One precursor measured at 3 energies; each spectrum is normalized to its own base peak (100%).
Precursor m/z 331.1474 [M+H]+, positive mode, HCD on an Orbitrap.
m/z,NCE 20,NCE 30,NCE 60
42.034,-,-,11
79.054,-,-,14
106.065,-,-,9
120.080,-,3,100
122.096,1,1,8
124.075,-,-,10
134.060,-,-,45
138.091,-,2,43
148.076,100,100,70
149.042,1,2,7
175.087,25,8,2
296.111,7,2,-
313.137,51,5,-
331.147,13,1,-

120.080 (C8H10N+) becomes the base peak at high energy, while 148.076 (C9H10NO+) holds that role at low energy.
{"fragments": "313.137 C18H21N2OS+; 175.087 C10H11N2O+; 148.076 C9H10NO+; 134.060 C8H8NO+; 120.080 C8H10N+; 79.054 C6H7+; 42.034 C2H4N+", "formula": "C18H22N2O2S", "smiles": "CN(C)c1cccc(C(=O)NCC2(O)CCCc3sccc32)c1"}
